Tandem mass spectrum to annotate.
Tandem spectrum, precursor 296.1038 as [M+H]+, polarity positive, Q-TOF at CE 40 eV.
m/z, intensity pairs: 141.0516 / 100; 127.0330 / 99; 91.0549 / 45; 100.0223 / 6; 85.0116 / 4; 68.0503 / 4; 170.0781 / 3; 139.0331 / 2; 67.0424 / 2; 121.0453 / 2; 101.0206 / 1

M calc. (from [M+H]+): 296.1038 - 1.0073 = 295.0965 Da
formula_candidates=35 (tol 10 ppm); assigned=C14H15F2N3S; error=+3.6 ppm; rdbe=8
Assign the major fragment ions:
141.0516 C8H7F2+, loss of C6H9N3S
127.0330 C5H7N2S+, loss of C9H9F2N
91.0549 C7H7+, loss of C7H9F2N3S; benzyl/tropylium
Possible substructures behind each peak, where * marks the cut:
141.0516 *C(c1ccccc1)C(F)F
127.0330 *c1nnc(C2CC2)s1
91.0549 *C(*)c1ccccc1
Assigned: [(5-cyclopropyl-1,3,4-thiadiazol-2-yl)methyl](2,2-difluoro-1-phenylethyl)amine / C14H15F2N3S / FC(F)C(NCc1nnc(C2CC2)s1)c1ccccc1
